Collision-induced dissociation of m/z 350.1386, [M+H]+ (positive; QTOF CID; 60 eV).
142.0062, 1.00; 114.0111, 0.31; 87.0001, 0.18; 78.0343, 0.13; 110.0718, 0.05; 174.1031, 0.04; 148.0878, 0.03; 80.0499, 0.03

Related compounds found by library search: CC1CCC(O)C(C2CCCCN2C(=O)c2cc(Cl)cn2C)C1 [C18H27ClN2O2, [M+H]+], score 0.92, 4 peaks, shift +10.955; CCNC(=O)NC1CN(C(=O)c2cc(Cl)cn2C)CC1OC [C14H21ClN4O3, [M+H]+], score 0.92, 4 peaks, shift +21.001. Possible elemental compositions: C16H20ClN5O2 (+2.2 ppm), C16H22F3NO2S (-2.9 ppm), C11H25FNO8P (+3.3 ppm), C13H24Cl2F3N3 (+4.0 ppm); 71 CHNOPSFCl formulas within 10 ppm. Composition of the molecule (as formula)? C16H20ClN5O2. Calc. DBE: 9. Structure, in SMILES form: c1(C2CC2)n[nH]c(C2CCC(CNC(=O)c3cc(Cl)cn3C)O2)n1.
